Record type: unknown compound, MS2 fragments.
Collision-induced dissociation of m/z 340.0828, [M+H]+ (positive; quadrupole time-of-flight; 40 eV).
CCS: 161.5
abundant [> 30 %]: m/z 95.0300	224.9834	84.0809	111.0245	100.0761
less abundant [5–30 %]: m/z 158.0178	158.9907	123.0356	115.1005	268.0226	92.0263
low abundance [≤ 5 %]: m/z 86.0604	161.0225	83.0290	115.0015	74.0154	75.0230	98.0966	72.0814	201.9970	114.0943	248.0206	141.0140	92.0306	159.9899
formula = C13H16F3NO4S
smiles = CCC1CN(S(=O)(=O)c2ccccc2OC(F)(F)F)CCO1
